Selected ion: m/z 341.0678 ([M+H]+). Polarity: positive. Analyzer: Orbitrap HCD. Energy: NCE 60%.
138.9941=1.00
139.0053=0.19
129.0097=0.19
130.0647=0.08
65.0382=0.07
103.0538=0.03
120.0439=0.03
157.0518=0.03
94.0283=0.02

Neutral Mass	340.0615
Candidate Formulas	C16H17FO3S2 (+0.6 ppm), C13H18F2O4S2 (-2.7 ppm), C18H13ClN2O3 (-2.8 ppm), C13H15F3O5S (+3.8 ppm); 58 CHNOPSFCl formulas within 5 ppm
Formula	C18H13ClN2O3
Rdbe	13
Smiles	O=C(c1cccc(Cl)c1)N1N=C(c2ccco2)CC1c1ccco1
